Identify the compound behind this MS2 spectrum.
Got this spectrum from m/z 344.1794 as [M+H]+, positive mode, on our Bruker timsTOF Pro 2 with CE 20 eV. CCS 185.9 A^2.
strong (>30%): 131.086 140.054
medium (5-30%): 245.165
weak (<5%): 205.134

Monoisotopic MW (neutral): 343.1718
Looking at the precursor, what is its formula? C19H26N3OS+
For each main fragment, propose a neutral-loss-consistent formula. 245.165 C15H21N2O+; 140.054 C7H10NS+; 131.086 C10H11+
What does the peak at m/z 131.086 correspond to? C10H11+
If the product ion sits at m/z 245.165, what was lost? C4H5NS
Composition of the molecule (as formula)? C19H25N3OS
What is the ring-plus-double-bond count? 9
Functional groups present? amide; secondary amine; benzene ring; thiazole
Structure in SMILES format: Cc1csc(C(C)(C)NCC(=O)NC(c2ccccc2)C2CC2)n1
